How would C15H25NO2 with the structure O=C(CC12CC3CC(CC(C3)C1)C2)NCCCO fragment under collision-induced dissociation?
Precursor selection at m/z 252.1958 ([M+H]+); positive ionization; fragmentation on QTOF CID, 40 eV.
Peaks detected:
(149.1334 6) = C11H17+;
(135.1175 100) = C10H15+;
(107.0860 6) = C8H11+;
(93.0700 7) = C7H9+;
(79.0545 4) = C6H7+;
(76.0759 7) = C3H10NO+
